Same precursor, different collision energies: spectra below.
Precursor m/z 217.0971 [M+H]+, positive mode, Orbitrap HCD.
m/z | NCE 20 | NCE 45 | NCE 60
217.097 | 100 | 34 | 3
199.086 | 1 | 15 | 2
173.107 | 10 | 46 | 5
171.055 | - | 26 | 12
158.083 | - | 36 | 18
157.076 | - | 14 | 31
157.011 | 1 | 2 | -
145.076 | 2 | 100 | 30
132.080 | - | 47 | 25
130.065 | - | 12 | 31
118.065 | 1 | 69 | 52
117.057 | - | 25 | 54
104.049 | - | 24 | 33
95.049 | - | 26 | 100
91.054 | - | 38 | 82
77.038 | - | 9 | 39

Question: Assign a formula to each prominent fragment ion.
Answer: 199.086 C12H11N2O+, 173.107 C11H13N2+, 171.055 C10H7N2O+, 158.083 C10H10N2+, 157.076 C10H9N2+, 145.076 C9H9N2+, 77.038 C6H5+
Question: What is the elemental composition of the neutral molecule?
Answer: C12H12N2O2
Question: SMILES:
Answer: CCc1c(C(=O)O)cnn1-c1ccccc1
